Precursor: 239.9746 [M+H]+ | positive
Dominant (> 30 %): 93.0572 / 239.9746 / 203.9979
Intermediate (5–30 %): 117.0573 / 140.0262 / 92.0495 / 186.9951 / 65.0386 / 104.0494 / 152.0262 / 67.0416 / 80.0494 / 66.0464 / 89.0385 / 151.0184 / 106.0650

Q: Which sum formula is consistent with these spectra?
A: C8H8Cl3NO
Q: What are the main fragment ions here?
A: 203.9979 C8H8Cl2NO+; 140.0262 C7H7ClN+; 93.0572 C6H7N+
Q: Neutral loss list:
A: ClH (hydrogen chloride) to 203.9979
Q: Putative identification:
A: PETCM
Q: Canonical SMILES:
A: OC(Cc1ccncc1)C(Cl)(Cl)Cl
Q: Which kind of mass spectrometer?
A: Orbitrap ID-X, MSn scans merged into one pseudo-MS2
Q: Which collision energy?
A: stepped or merged NCE 20/40/45/60
